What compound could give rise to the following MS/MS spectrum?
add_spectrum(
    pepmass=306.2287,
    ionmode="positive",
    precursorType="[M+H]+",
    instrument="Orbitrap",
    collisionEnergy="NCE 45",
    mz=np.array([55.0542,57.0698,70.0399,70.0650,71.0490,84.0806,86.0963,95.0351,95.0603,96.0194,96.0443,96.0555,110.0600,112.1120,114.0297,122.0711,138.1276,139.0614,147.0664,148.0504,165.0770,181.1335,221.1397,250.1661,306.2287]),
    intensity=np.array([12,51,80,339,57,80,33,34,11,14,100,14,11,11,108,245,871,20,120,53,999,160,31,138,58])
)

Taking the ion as [M+H]+, the neutral mass is 306.2287 - 1.0073 = 305.2214 Da.
4 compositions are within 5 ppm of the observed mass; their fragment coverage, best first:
C16H27N5O -0.4 ppm, 97%
C13H28FN5O2 -4.2 ppm, 43%
C16H35NS2 +1.1 ppm, 18%
C16H27N5O was retained as the molecular formula: -0.4 ppm, RDBE 6, best fragment agreement.
Product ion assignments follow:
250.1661 C12H20N5O+, loss of butene (C4H8)
181.1335 C10H17N2O+, loss of C6H11N3
165.0770 C7H9N4O+, loss of C9H19N
147.0664 C7H7N4+, loss of C9H21NO
138.1276 C9H16N+, loss of C7H12N4O
122.0711 C6H8N3+, loss of C10H20N2O
96.0443 C5H6NO+, loss of C11H22N4
84.0806 C5H10N+, loss of C11H18N4O; tetrahydropyridinium (piperidine type)
70.0650 C4H8N+, loss of C12H20N4O
The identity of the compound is CC(C)(C)n1cnc(C(=O)NC2CC(N3CCCCC3)C2)n1, formula C16H27N5O.
Alternative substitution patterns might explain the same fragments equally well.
